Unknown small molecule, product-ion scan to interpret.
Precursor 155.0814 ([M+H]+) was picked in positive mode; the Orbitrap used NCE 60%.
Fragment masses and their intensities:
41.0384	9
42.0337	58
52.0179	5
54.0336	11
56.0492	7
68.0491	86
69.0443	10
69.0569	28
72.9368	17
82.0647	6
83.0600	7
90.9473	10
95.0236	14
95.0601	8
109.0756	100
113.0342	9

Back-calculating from [M+H]+, 155.0814 - 1.0073 yields a neutral mass of 154.0741 Da.
Formula: C7H10N2O2 | error -0.7 ppm | RDBE 4 | only hit within 5 ppm
Annotated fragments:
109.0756 C6H9N2+, loss of formic acid (or H2O + CO) (CH2O2)
95.0601 C5H7N2+, loss of acetic acid (C2H4O2)
95.0236 C4H3N2O+, loss of C3H8O
83.0600 C4H7N2+, loss of C3H4O2
Correct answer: Cc1n[nH]c(C)c1CC(=O)O with formula C7H10N2O2
